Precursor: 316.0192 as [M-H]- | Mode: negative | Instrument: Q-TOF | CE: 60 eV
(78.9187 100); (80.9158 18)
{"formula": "C12H16BrNO4", "diagnostic_ions": "78.9187 = bromide", "smiles": "COc1cc(C(=O)NCCCO)cc(OC)c1Br", "name": "4-bromo-N-(3-hydroxypropyl)-3,5-dimethoxybenzamide"}
